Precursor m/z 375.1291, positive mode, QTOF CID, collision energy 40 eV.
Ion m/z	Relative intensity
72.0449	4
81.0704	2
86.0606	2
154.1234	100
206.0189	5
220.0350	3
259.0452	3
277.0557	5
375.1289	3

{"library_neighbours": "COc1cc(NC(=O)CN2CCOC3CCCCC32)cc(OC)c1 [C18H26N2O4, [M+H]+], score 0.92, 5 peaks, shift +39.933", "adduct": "[M+H]+", "neutral_mass": "374.1209", "formula": "C17H21ClF2N2O3", "rdbe": "7", "smiles": "O=C(CN1CCOC2CCCCC21)Nc1ccc(OC(F)F)c(Cl)c1"}
